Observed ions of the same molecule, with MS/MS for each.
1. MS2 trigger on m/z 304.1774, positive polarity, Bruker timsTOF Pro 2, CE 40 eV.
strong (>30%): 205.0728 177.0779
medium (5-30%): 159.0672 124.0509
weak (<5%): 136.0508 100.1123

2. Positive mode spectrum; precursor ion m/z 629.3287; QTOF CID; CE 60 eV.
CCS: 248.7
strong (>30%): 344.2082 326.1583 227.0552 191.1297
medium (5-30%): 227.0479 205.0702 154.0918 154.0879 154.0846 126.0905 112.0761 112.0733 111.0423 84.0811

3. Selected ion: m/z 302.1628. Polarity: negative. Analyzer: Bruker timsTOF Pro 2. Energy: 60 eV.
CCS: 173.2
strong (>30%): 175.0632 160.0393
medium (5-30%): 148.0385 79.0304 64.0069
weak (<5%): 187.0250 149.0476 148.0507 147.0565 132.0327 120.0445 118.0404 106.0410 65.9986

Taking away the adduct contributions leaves 303.1701 from 304.1774 as [M+H]+; 303.1697 from 629.3287 as [2M+Na]+; 303.1701 from 302.1628 as [M-H]-.
{"formula": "C15H21N5O2", "fragments": "from the [M+H]+ precursor, 205.0728 C9H9N4O2+, 177.0779 C8H9N4O+, 159.0672 C8H7N4+, 100.1123 C6H14N+", "smiles": "CCN(C(=O)CCc1nc2c(cnn2C)c(=O)[nH]1)C1CCC1"}
